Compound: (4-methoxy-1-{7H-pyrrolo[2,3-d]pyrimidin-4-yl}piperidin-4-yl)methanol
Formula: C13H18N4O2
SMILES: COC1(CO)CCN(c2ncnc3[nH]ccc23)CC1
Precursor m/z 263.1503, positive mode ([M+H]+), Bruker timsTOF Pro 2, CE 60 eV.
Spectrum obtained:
strong (>30%): 147.0669 118.0405
medium (5-30%): 217.1086 93.0450 120.0560 91.0293 135.0668 92.0372
weak (<5%): 107.0480 215.1304 201.1135 186.1026
